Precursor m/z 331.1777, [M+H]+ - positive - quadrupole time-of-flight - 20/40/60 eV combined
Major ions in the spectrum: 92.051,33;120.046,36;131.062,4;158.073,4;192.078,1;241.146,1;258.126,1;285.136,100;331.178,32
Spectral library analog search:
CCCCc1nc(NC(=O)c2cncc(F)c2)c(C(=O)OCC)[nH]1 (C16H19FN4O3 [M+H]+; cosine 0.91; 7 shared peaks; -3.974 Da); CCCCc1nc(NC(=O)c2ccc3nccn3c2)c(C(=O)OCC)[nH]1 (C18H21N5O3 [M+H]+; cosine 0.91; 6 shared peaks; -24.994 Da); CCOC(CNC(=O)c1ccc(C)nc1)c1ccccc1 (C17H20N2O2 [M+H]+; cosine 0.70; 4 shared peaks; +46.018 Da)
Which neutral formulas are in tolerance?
C10H22N10OS (+1.7 ppm), C17H22N4O3 (+3.7 ppm), C9H27ClN8OS (-3.9 ppm), C12H22F4N4O2 (+7.7 ppm); 38 CHNOPSFCl formulas within 10 ppm
Elemental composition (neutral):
C17H22N4O3
Main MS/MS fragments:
285.136 C15H17N4O2+; 120.046 C7H6NO+; 92.051 C6H6N+
What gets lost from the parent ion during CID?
C2H6O (ethanol) to 285.136
Which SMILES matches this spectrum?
CCCCc1nc(NC(=O)c2cncc(C)c2)c(C(=O)OCC)[nH]1
